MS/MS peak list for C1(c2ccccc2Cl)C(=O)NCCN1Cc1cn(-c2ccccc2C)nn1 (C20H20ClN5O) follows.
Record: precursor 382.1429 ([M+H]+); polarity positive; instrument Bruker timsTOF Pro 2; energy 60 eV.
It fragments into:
143.0737 <100> C10H9N+
144.0812 <84> C10H10N+
115.0550 <72>
91.0549 <52> C7H7+
142.0657 <44> C10H8N+
140.0269 <26> C7H7ClN+
129.0581 <26> C9H7N+
117.0628 <24>
CCS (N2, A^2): 191.7
